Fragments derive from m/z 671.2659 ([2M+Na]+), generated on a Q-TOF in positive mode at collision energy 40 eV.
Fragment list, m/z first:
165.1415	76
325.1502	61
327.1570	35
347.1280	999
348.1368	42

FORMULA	C18H17FN4O
PRECURSOR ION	C36H34F2N8NaO2+
FRAGMENTS	347.1280 C18H17FN4NaO+
RDBE	12
